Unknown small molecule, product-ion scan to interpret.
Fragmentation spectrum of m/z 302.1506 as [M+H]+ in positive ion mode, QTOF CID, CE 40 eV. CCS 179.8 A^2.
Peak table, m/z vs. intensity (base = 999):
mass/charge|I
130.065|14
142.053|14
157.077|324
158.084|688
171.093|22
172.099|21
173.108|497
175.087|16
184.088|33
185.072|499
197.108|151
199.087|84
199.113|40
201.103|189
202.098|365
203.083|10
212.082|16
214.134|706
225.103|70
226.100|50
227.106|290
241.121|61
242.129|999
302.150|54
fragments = 242.129 C14H16N3O+; 214.134 C13H16N3+; 158.084 C10H10N2+
formula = C16H19N3O3
rdbe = 9
groups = ester, amide, methoxy, benzene ring
smiles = N(C(=O)c1ccc2nc(C)c(C)nc2c1)C(C)(C)C(=O)OC
